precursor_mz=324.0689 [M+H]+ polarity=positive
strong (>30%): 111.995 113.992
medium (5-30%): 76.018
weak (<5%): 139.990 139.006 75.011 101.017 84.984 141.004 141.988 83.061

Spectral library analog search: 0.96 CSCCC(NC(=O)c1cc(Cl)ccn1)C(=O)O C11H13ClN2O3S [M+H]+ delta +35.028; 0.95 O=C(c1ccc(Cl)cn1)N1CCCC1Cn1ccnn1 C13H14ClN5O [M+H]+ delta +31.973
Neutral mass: 323.0608
Molecular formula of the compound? C13H14ClN5OS
Main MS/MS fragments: 139.990 C6H3ClNO+; 111.995 C5H3ClN+; 76.018 C5H2N+
What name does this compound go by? 1-(5-chloropyridine-2-carbonyl)-4-(3-methyl-1,2,4-thiadiazol-5-yl)piperazine
Best-matching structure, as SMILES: C1CN(C(=O)c2ccc(Cl)cn2)CCN1c1nc(C)ns1
MS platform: Bruker timsTOF Pro 2
CE: 60 eV
Collision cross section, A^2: 174.1
